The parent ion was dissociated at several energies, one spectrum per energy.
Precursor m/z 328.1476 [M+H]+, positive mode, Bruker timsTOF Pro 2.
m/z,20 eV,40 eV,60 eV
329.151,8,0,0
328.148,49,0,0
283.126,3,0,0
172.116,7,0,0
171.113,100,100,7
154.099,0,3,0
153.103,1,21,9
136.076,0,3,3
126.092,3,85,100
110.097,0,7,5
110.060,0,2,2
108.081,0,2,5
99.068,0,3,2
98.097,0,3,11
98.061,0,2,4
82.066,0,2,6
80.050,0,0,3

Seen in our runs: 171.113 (C8H15N2O2+) tops the low-energy scan, 126.092 (C7H12NO+) tops the high-energy scan.
- Which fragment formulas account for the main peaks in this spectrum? 171.113 C8H15N2O2+, 153.103 C8H13N2O+, 126.092 C7H12NO+, 98.097 C6H12N+
- Molecular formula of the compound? C15H19F2N3O3
- Putative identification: 1-{1-[(2,5-difluorophenyl)carbamoyl]ethyl}-3-hydroxypiperidine-3-carboxamide
- In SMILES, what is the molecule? CC(C(=O)Nc1cc(F)ccc1F)N1CCCC(O)(C(N)=O)C1
